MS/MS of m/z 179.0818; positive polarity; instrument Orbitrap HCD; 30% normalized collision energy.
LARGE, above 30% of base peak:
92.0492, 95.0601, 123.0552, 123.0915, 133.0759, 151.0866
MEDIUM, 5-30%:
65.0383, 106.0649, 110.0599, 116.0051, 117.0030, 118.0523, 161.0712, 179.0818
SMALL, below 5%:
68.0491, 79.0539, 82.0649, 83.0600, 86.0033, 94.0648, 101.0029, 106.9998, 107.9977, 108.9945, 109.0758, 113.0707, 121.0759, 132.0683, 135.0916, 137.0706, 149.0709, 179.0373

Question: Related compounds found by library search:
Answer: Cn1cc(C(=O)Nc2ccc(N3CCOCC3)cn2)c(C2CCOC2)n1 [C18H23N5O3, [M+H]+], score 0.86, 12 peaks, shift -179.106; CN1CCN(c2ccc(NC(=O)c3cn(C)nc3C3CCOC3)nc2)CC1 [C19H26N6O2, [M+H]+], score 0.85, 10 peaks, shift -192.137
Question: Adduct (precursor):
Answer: [M+H-H2O]+
Question: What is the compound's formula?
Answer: C9H12N2O3
Question: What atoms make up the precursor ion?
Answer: C9H11N2O2+
Question: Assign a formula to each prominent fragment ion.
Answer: 151.0866 C8H11N2O+; 133.0759 C8H9N2+; 123.0915 C7H11N2+; 95.0601 C5H7N2+; 92.0492 C6H6N+
Question: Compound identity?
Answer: 1-methyl-3-(oxolan-3-yl)-1H-pyrazole-4-carboxylic acid
Question: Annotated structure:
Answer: Cn1cc(C(=O)O)c(C2CCOC2)n1
